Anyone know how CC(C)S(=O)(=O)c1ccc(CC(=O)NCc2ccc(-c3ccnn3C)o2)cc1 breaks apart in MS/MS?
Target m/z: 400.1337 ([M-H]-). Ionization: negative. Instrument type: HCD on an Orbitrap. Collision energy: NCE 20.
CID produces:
61.988(13)|154.009(4)|176.082(7)|197.063(100)|400.133(9) C20H22N3O4S-
